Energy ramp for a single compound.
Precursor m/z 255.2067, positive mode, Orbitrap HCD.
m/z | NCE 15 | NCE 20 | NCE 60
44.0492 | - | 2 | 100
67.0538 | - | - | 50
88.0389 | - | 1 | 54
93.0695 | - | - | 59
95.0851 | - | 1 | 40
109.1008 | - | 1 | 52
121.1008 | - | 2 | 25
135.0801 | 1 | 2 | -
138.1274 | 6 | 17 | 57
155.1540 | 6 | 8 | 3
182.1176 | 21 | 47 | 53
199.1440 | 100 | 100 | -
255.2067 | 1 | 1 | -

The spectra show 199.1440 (C10H19N2O2+) as the strongest signal at low energy, with 44.0492 (C2H6N+) taking its place at high energy.
ADDUCT: [M+H]+
FORMULA: C14H26N2O2
SMILES: CC(C)(C)OC(=O)N1CCC2(CCC(N)C2)CC1
